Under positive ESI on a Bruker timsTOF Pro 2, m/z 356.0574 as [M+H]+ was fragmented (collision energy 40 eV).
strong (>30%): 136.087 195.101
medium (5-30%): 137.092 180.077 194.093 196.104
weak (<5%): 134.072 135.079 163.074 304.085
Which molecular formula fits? C15H15Cl2N3O3. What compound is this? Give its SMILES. COC(=O)C1CCn2c(COc3ccc(Cl)cc3Cl)nnc2C1.
